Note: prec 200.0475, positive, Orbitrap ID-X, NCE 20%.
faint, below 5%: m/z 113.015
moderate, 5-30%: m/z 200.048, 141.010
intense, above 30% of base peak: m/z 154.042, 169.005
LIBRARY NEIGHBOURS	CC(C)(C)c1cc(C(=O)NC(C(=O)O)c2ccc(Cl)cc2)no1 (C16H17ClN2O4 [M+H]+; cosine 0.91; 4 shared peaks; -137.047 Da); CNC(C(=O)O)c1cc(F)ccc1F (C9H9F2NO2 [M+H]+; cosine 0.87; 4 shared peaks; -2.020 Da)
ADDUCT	[M+H]+
CANDIDATE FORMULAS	C9H10ClNO2 (+1.1 ppm), C8H10NO3P (+2.0 ppm), C5H11FNO4P (-3.8 ppm), C7H6FN3O3 (+4.5 ppm), C6H11ClFNO3 (-4.7 ppm)
FORMULA	C9H10ClNO2
FRAGMENTS	169.005 C8H6ClO2+; 154.042 C8H9ClN+; 141.010 C7H6ClO+
RDBE	5
CLASS	Organic acids and derivatives / Carboxylic acids and derivatives
SMILES	CNC(C(=O)O)c1ccccc1Cl
